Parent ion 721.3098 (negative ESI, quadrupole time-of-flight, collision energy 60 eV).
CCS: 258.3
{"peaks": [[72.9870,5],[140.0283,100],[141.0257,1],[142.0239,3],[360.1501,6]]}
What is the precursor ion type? [2M-H]-
Top-ranked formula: C17H23N5O2S
Give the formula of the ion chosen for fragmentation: C34H45N10O4S2-
Present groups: methoxy, tertiary amine, urea, benzene ring
Give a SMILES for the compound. COc1ccc(C(CNC(=O)Nc2nnc(C3CC3)s2)N(C)C)cc1
